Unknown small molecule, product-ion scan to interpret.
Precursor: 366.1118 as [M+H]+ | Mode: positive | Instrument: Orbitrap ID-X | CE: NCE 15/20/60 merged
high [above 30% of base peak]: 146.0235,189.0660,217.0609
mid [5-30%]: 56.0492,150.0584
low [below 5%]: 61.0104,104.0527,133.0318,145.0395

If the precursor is [M+H]+, then M = 366.1118 - 1.0073 = 365.1045 Da.
58 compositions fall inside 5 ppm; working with C16H19N3O5S (0.0 ppm; RDBE 9).
Annotated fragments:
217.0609 C11H9N2O3+, loss of C5H11NO2S
189.0660 C10H9N2O2+, loss of C6H11NO3S
150.0584 C5H12NO2S+, loss of C11H8N2O3
146.0235 C8H4NO2+, loss of C8H16N2O3S
104.0527 C4H10NS+, loss of C12H10N2O5
56.0492 C3H6N+, loss of C13H14N2O5S
Q: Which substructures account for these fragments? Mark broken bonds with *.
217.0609 *C(=O)C(C)n1c(=O)[nH]c2ccccc2c1=O
189.0660 *C(C)n1c(=O)[nH]c2ccccc2c1=O
150.0584 *NC(CCSC)C(=O)O
104.0527 *NC(*)CCSC
Answer: EiM07-17664; C16H19N3O5S; CSCCC(NC(=O)C(C)n1c(=O)[nH]c2ccccc2c1=O)C(=O)O
Likely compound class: Carboxylic acids and derivatives
